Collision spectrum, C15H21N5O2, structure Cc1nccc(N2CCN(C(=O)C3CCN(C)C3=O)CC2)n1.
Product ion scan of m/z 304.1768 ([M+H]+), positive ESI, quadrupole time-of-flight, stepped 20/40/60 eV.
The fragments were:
# M/Z	Height	Annotation
70.0650	3	C4H8N+
93.0451	5	C5H5N2+
95.0610	4	C5H7N2+
98.0604	11	C5H8NO+
109.0764	3	C6H9N2+
110.0724	3	C5H8N3+
125.0712	3	C6H9N2O+
126.0552	6	C6H8NO2+
136.0875	39	C7H10N3+
138.0920	7	C8H12NO+
162.1031	4	C9H12N3+
169.0973	3	C8H13N2O2+
179.1295	44	C9H15N4+
195.1133	7	C10H15N2O2+
304.1770	100	C15H22N5O2+
